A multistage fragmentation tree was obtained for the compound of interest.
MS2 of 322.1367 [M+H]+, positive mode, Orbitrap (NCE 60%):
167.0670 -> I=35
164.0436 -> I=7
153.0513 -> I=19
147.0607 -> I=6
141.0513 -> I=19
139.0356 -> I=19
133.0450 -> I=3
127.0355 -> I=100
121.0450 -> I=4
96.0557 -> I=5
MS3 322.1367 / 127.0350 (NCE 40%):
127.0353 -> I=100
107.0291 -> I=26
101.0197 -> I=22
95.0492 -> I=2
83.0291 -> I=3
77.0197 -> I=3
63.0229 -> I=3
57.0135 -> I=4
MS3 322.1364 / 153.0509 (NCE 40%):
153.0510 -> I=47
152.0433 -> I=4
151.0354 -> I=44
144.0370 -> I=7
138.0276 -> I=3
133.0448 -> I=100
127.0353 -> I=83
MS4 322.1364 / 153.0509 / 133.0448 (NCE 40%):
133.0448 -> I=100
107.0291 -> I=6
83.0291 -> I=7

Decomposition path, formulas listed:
C16H18F2N3O2+, minus C9H13N3O2 gives C7H5F2+
C16H18F2N3O2+, minus C7H11N3O2 gives C9H7F2+, minus FH gives C9H6F+
Question: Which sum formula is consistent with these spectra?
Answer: C16H17F2N3O2
Question: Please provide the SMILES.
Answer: n1(C)cc(NC(=O)C2(c3ccc(F)cc3F)CCOCC2)cn1
Question: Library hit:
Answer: 4-(2,4-difluorophenyl)-N-(1-methyl-1H-pyrazol-4-yl)oxane-4-carboxamide
